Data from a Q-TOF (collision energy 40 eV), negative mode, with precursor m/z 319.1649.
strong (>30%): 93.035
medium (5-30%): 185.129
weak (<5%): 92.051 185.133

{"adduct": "[M-H]-", "neutral_mass": "320.1736", "candidate_formulas": "C17H24N2O4 (-4.5 ppm), C13H28N4OS2 (+5.4 ppm), C17H30ClFS (-5.9 ppm); 25 CHNOPSFCl formulas within 10 ppm", "formula": "C17H24N2O4", "fragments": "185.129 C9H17N2O2-, 93.035 C6H5O-, 92.051 C6H6N-", "groups": "carboxylic acid; amide; tertiary amine; benzene ring", "smiles": "CN(CC(=O)O)C1CCCN(C(=O)COc2ccccc2)CC1"}
